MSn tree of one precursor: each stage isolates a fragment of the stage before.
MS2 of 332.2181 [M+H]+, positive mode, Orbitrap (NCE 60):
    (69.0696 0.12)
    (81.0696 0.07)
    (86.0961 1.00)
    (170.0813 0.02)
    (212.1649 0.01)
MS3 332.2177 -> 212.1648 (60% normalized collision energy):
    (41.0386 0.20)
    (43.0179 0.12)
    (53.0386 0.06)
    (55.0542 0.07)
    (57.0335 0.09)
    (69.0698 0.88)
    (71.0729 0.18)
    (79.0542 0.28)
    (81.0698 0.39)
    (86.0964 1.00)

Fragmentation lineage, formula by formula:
C15H30N3O5+ -(C3H8N2O3)-> C12H22NO2+
Formula: C15H29N3O5
Class: Alcohols and polyols
Smiles: O=C(NC)C(NC(=O)C(CC(C)C)C(O)C(=O)NO)C(C)(C)C
Name: Marimastat
